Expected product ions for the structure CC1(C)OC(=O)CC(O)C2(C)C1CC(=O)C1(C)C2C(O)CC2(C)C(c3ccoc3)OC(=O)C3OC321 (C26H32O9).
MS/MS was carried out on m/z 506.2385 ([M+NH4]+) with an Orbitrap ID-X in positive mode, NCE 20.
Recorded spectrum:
95.049;18%,
161.060;100%,
365.176;18%,
367.191;18%,
409.200;21%,
411.181;26%,
427.212;23%,
489.214;47%
